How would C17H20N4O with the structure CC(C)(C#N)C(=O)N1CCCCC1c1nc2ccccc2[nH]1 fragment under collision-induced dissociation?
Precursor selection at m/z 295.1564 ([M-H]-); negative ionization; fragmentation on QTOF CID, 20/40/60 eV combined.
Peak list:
30-100% | 226.0987, 295.1569
5-30% | 117.0459, 156.0690, 183.0929, 198.1043
0-5% | 143.0622, 157.0778, 167.0615
CCS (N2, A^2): 173.4
